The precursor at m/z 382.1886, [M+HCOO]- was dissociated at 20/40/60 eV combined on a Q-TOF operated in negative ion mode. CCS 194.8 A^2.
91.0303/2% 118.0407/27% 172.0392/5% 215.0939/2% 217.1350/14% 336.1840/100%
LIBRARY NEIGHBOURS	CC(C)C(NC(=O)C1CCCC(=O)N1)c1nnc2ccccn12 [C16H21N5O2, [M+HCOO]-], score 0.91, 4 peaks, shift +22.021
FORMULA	C19H23N5O
FRAGMENTS	336.1840 C19H22N5O-, 217.1350 C13H17N2O-, 118.0407 C6H4N3-
SMILES	O=C(NCc1ccc(C)cc1)NC(c1nnc2ccccn12)C(C)C
